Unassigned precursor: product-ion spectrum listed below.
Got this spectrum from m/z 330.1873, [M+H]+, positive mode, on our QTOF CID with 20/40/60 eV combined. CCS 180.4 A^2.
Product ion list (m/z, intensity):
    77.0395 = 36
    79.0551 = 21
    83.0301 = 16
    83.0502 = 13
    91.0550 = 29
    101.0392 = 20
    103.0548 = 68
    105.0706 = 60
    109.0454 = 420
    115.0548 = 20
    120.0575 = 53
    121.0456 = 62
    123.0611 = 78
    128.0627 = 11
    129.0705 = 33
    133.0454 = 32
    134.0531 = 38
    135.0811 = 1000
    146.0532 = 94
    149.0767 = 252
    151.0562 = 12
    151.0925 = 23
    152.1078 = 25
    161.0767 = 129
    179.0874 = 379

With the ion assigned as [M+H]+, the free molecule has mass 330.1873 - 1.0073 = 329.1800.
formula_candidates=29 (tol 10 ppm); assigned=C20H24FNO2; error=+2.8 ppm; rdbe=9
Main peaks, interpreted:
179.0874 C11H12FO+, loss of C9H13NO
161.0767 C11H10F+, loss of C9H15NO2
149.0767 C10H10F+, loss of C10H15NO2
146.0532 C10H7F+, loss of C10H18NO2
109.0454 C7H6F+, loss of C13H19NO2; fluorobenzyl
The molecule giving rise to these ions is COc1cc(CNC2(c3cccc(F)c3)CCOCC2)ccc1C (C20H24FNO2).
